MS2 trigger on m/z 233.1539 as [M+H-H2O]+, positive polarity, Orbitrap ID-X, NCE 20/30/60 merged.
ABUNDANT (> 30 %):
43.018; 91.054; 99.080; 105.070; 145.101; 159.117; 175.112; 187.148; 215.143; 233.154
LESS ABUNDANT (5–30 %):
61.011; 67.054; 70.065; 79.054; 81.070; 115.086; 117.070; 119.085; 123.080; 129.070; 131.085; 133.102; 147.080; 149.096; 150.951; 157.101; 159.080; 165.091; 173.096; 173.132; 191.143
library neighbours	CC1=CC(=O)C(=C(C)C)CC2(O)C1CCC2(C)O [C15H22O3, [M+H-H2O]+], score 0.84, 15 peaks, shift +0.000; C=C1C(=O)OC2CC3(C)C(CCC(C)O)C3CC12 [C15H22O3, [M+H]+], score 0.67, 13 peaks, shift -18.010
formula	C15H22O3
class	Lipids and lipid-like molecules > Prenol lipids > Sesquiterpenoids
np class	Terpenoids / Sesquiterpenoids / Guaiane sesquiterpenoids
groups	ketone; alcohol
smiles	OC1(C)CCC2(O)C(C)=CC(=O)C(=C(C)C)CC12
name	Aerugidiol
main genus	Curcuma
